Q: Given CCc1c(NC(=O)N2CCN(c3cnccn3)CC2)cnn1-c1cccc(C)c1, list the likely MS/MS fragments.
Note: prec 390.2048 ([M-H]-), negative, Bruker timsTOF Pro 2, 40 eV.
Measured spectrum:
strong (>30%): 94.041 [C4H4N3-] 163.099 [C8H11N4-]
medium (5-30%): 108.056 [C5H6N3-] 134.072 [C7H8N3-]
Collision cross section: 218.7
